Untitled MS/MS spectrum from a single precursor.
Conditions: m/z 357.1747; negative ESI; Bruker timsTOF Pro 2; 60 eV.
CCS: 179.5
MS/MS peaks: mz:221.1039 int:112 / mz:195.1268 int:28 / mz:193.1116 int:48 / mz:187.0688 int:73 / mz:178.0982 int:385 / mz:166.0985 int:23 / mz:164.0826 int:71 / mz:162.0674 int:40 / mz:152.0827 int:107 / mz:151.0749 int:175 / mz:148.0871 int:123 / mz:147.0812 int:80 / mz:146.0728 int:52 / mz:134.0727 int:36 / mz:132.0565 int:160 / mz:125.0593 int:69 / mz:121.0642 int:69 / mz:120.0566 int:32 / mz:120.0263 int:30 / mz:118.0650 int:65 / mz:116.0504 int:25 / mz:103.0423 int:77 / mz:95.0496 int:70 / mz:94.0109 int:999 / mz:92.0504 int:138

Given [M-H]-, one obtains M = 357.1747 + 1.0073 = 358.1820 Da.
Accurate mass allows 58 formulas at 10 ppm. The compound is C16H24F2N4O3 (+0.9 ppm, 6 rings plus double bonds).
The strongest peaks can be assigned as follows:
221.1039 C10H13N4O2-, loss of C6H10F2O
178.0982 C9H12N3O-, loss of C7H11F2NO2
152.0827 C7H10N3O-, loss of C9H13F2NO2
148.0871 C8H10N3-, loss of C8H13F2NO3
132.0565 C7H6N3-, loss of C9H17F2NO3
94.0109 C2H2F2NO-, loss of C14H21N3O2
92.0504 C6H6N-, loss of C10H17F2N3O3
Fragmentation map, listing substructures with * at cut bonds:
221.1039 *C(=O)N1CCCCC1c1nc(COC)n[nH]1
178.0982 *CCCCC(*)c1nc(COC)n[nH]1
152.0827 *CCC(*)c1nc(COC)n[nH]1
Top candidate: 2,2-difluoro-2-(1-hydroxycyclopentyl)-1-{2-[3-(methoxymethyl)-1H-1,2,4-triazol-5-yl]piperidin-1-yl}ethan-1-one, C16H24F2N4O3, SMILES COCc1n[nH]c(C2CCCCN2C(=O)C(F)(F)C2(O)CCCC2)n1
